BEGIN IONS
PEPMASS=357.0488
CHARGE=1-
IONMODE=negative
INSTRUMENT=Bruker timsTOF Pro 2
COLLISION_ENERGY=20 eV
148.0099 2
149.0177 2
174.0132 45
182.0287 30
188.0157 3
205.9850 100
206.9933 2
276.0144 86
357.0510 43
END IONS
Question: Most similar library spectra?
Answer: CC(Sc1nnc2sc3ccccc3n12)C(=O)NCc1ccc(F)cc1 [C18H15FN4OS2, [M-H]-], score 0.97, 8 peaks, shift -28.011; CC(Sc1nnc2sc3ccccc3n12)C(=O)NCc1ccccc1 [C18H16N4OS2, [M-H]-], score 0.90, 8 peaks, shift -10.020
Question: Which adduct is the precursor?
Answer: [M-H]-
Question: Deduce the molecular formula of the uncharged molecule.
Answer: C16H14N4O2S2
Question: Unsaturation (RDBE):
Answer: 12
Question: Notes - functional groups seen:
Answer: amide, thioether, benzene ring, furan, thiazole
Question: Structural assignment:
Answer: CC(Sc1nnc2sc3ccccc3n12)C(=O)NCc1ccco1
